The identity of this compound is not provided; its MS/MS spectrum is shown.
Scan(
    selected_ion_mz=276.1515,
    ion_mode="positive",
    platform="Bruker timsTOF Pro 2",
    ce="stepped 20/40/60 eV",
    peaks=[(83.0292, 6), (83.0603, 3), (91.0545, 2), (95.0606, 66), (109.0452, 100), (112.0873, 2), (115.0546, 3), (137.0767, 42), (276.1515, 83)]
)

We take [M+H]+, so the intact neutral weighs 276.1515 - 1.0073 = 275.1442 Da.
Formula: C15H18FN3O, +3.0 ppm, RDBE 8 (one of 13 candidates at 10 ppm).
So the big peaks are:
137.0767 C9H10F+, loss of C6H9N3O
115.0546 C9H7+, loss of C6H12FN3O
109.0452 C7H6F+, loss of C8H13N3O; fluorobenzyl
95.0606 C5H7N2+, loss of C10H12FNO
83.0603 C4H7N2+, loss of C11H12FNO
Give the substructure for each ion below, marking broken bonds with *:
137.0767 *C(C)(C)c1ccccc1F
115.0546 *c1ccccc1C(*)(C)C
95.0606 *Cc1nccn1C
83.0603 *c1nccn1C
The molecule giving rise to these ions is Cn1ccnc1CNC(=O)C(C)(C)c1ccccc1F (C15H18FN3O).
